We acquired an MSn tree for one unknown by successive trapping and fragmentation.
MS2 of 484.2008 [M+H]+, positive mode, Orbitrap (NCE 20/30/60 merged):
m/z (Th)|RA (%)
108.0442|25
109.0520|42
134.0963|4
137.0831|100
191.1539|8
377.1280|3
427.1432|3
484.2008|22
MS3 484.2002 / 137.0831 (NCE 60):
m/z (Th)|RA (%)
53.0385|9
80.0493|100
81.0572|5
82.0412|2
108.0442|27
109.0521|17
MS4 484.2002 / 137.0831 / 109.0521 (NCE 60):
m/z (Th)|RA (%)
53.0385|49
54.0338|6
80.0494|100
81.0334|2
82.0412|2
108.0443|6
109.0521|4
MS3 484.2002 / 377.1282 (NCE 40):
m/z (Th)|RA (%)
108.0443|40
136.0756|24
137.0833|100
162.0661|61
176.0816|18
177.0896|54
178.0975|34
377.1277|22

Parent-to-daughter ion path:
C24H30N5O4S+, minus C7H9N gives C17H21N4O4S+
Q: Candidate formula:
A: C24H29N5O4S
Q: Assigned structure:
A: CCOc1ccc(NS(=O)(=O)c2cc(C(=O)N3CCN(c4cccc(C)c4)C(C)C3)n[nH]2)cc1
